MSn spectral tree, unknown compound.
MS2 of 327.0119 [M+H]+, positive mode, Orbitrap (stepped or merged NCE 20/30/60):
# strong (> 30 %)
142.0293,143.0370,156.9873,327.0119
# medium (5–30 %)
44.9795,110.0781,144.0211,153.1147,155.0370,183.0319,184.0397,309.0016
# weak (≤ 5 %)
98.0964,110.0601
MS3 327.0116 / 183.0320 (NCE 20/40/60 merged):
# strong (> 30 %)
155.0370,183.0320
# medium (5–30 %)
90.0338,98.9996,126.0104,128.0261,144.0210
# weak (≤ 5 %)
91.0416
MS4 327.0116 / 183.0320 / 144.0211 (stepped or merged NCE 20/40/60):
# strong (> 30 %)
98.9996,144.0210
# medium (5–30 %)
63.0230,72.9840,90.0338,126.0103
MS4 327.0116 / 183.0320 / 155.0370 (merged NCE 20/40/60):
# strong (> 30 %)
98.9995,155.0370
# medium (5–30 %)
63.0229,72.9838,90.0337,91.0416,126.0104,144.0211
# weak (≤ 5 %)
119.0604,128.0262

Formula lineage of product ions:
C14H13Cl2N2OS+, minus C6H5ClS gives C8H8ClN2O+, minus C2HN gives C6H7ClNO+
C14H13Cl2N2OS+, minus C6H5ClS gives C8H8ClN2O+, minus CO gives C7H8ClN2+
Assigned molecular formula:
C14H12Cl2N2OS
Putative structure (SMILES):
S(CC(=O)Nc1ccc(Cl)c(C)n1)c1ccc(Cl)cc1
